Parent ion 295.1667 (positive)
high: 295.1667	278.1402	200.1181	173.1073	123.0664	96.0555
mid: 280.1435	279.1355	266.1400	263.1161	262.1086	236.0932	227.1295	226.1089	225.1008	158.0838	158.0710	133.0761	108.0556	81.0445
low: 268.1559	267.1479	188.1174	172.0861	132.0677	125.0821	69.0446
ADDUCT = [M+H]+
CANDIDATE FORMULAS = C16H18N6 (+0.4 ppm), C12H23FN2O5 (+1.1 ppm), C8H22N8O2S (+2.7 ppm); 12 CHNOPSFCl formulas within 5 ppm
FORMULA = C16H18N6
SMILES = CC(C)c1ccc2ncnc(NCc3nccc(N)n3)c2c1
INSTRUMENT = Orbitrap ID-X
COLLISION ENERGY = NCE 45
